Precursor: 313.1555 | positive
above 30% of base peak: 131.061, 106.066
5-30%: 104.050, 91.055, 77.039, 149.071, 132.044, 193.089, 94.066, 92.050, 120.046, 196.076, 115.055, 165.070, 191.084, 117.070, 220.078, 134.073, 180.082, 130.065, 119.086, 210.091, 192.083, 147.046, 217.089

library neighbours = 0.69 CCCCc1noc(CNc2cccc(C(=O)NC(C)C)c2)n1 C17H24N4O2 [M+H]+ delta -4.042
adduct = [M+H]+
candidate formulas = C12H26Cl2N4O (-0.5 ppm), C18H20N2O3 (+2.7 ppm), C14H24F3O2P (+5.2 ppm); 36 CHNOPSFCl formulas within 10 ppm
formula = C18H20N2O3
fragments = 131.061 C8H7N2+, 106.066 C7H8N+, 104.050 C7H6N+
diagnostic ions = 91.055 = benzyl/tropylium; 77.039 = phenyl
rdbe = 10
smiles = COc1cc(CNc2cccc(C(N)=O)c2)c2c(c1)CC(C)O2
name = 3-{[(5-methoxy-2-methyl-2,3-dihydro-1-benzofuran-7-yl)methyl]amino}benzamide
instrument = Bruker timsTOF Pro 2
collision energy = 60 eV
ccs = 172.2
